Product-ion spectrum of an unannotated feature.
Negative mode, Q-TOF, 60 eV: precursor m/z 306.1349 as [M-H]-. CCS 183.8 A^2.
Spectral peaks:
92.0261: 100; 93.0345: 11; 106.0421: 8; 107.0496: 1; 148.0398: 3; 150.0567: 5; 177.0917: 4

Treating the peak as [M-H]- leaves a neutral of 306.1349 + 1.0073 = 307.1422 Da.
Formula: C16H21NO5, +0.7 ppm, RDBE 7 (one of 24 candidates at 10 ppm).
Assign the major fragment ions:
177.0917 C11H13O2-, loss of C5H7NO3
150.0567 C8H8NO2-, loss of C8H12O3
106.0421 C7H6O-, loss of C9H14NO4
93.0345 C6H5O-, loss of C10H15NO4
92.0261 C6H4O-, loss of C10H16NO4
The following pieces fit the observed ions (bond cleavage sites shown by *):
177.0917 *c1cccc(OCC2CCCO2)c1
150.0567 *Oc1cccc(C(=O)N(*)C)c1
106.0421 *COc1cccc(*)c1
93.0345 *Oc1cccc(*)c1
The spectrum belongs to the C16H21NO5 compound CN(CCC(=O)O)C(=O)c1cccc(OCC2CCCO2)c1.
Because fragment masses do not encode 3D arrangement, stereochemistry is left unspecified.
